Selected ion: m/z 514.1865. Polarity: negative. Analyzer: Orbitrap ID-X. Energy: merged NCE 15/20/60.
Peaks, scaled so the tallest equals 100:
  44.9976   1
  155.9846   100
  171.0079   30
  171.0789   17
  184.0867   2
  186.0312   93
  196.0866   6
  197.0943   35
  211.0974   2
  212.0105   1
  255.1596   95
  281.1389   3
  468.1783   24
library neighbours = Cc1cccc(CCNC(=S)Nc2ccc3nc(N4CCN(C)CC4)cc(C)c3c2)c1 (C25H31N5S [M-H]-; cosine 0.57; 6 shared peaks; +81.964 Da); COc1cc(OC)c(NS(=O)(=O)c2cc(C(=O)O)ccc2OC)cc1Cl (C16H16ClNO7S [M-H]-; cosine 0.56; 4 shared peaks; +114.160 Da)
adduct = [M+HCOO]-
candidate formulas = C24H28ClN5O3 (+0.5 ppm), C18H30ClF2N5O5 (-4.4 ppm), C16H33Cl2N9OS (-4.9 ppm); 109 CHNOPSFCl formulas within 5 ppm
formula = C24H28ClN5O3
class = Diazinanes / Piperazines
smiles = COc1cc(OC)c(NC(=O)Nc2ccc3nc(N4CCN(C)CC4)cc(C)c3c2)cc1Cl
